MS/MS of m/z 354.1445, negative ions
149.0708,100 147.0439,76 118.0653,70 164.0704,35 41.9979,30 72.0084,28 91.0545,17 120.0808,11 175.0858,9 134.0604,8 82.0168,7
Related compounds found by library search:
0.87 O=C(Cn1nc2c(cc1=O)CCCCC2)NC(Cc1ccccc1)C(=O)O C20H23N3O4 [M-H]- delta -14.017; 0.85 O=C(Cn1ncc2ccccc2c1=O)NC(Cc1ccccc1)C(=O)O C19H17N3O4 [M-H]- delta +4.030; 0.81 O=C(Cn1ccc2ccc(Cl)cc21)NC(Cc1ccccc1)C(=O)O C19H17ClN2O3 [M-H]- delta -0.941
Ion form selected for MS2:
[M-H]-
Candidate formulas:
C14H30ClN3OS2 (-0.3 ppm), C12H26FN5O2S2 (+1.6 ppm), C9H22ClF4N7O (+2.0 ppm), C13H26ClN3O6 (+2.1 ppm), C19H21N3O4 (-4.0 ppm); 32 CHNOPSFCl formulas within 5 ppm
Top-ranked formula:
C19H21N3O4
Can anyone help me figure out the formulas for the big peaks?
164.0704 C9H10NO2-; 149.0708 C8H9N2O-; 118.0653 C8H8N-; 72.0084 C2H2NO2-; 41.9979 CNO-
Give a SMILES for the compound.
C(Cc1ccccc1)(NC(=O)Cn1nc2c(cc1=O)CCCC2)C(=O)O
Instrument:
Orbitrap ID-X
Energy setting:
NCE 60%
